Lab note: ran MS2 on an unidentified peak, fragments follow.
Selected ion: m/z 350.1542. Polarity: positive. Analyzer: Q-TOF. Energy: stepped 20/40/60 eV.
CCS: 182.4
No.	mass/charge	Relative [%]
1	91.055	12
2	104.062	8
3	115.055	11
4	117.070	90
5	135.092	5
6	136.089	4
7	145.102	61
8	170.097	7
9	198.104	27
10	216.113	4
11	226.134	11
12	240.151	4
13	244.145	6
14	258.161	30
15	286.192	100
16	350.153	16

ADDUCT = [M+H]+
FORMULA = C17H23N3O3S
SMILES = CCCn1c(CO)nnc1S(=O)(=O)Cc1ccc(C2CCC2)cc1
